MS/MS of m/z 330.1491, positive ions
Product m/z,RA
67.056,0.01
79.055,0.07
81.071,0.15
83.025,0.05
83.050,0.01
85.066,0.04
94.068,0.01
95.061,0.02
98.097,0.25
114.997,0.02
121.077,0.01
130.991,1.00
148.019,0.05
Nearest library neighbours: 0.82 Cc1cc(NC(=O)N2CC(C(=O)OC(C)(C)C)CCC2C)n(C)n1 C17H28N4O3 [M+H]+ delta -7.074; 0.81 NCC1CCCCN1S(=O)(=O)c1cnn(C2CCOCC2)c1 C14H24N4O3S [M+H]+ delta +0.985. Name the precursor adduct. [M+H]+. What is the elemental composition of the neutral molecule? C14H23N3O4S. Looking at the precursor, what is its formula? C14H24N3O4S+. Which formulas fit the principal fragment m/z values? 130.991 C3H3N2O2S+; 98.097 C6H12N+; 85.066 C5H9O+; 81.071 C6H9+; 79.055 C6H7+. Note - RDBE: 5. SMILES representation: O=S(=O)(NC1CCCCC1O)c1cnn(C2CCOCC2)c1. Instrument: Bruker timsTOF Pro 2. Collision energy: 60 eV. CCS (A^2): 180.1.
